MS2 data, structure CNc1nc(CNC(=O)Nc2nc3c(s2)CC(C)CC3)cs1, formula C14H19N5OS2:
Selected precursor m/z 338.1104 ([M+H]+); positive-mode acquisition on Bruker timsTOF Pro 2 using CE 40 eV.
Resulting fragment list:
> 83.061 : 40
> 127.033 : 471
> 138.996 : 40
> 153.011 : 59
> 169.082 : 23
> 195.060 : 1000
> 196.055 : 25
> 197.054 : 51
Collision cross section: 183.1
